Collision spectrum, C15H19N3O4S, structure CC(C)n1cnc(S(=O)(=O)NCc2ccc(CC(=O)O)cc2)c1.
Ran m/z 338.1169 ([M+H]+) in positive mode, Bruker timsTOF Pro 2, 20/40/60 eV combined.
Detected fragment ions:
149.0602 ... 100 C9H9O2+
107.0496 ... 88 C7H7O+
190.0649 ... 76
338.1176 ... 31 C15H20N3O4S+
105.0702 ... 29 C8H9+
173.0387 ... 19
77.0385 ... 16 C6H5+
79.0543 ... 14 C6H7+
103.0546 ... 11 C8H7+
130.9911 ... 10 C3H3N2O2S+
131.0496 ... 9 C9H7O+
104.0618 ... 6 C8H8+
148.0182 ... 4
192.0610 ... 4 C9H10N3S+
